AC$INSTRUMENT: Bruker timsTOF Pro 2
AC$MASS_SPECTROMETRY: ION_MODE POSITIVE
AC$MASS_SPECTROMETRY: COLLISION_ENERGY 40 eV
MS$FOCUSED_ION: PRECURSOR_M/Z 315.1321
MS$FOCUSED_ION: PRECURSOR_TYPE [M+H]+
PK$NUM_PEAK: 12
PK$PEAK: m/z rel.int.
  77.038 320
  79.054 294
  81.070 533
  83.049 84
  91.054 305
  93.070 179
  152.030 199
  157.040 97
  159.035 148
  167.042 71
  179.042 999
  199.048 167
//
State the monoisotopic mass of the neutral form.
314.1242
Give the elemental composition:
C15H17F3N2O2
Are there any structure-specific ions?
77.038 = phenyl
Translate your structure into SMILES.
N#Cc1ccc(C(F)(F)F)c(NCC2(CCO)CCOC2)c1
Best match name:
3-({[3-(2-hydroxyethyl)oxolan-3-yl]methyl}amino)-4-(trifluoromethyl)benzonitrile
